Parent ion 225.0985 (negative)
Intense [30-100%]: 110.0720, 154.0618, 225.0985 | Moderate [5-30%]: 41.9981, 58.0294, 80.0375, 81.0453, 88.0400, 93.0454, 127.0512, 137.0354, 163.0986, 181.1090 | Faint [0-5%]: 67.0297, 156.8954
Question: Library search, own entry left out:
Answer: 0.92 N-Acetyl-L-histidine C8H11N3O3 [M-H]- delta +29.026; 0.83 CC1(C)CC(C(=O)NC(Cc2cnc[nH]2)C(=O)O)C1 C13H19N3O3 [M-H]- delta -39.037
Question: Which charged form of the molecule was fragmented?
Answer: [M-H]-
Question: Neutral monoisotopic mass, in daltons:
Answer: 226.1066
Question: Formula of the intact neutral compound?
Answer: C9H14N4O3
Question: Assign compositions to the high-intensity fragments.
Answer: 154.0618 C6H8N3O2-; 110.0720 C5H8N3-; 93.0454 C5H5N2-; 81.0453 C4H5N2-; 80.0375 C4H4N2-
Question: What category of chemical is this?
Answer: Organic acids and derivatives > Peptidomimetics > Hybrid peptides
Question: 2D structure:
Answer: NCCC(=O)NC(Cc1cnc[nH]1)C(=O)O
Question: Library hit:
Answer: L-Carnosine
Question: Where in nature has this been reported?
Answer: Homo sapiens
Question: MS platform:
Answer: Orbitrap ID-X
Question: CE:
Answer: NCE 20/30/60 merged
